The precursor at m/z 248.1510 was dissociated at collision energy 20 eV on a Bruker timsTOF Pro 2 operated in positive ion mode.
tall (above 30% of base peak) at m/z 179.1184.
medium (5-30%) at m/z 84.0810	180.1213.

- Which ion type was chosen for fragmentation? [M+H]+
- Molecule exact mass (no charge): 247.1433
- Formula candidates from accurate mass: C12H17N5O (+1.7 ppm), C10H22N3O2P (-5.0 ppm), C11H21NO5 (+7.1 ppm); 7 CHNOPSFCl formulas within 10 ppm
- From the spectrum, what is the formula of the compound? C12H17N5O
- Groups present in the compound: amide; nitrile; pyrrolidine
- Deduced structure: N#CCCCC(=O)N1CCCC1Cn1ccnn1
- Can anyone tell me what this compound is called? 5-oxo-5-[(2S)-2-[(1H-1,2,3-triazol-1-yl)methyl]pyrrolidin-1-yl]pentanenitrile
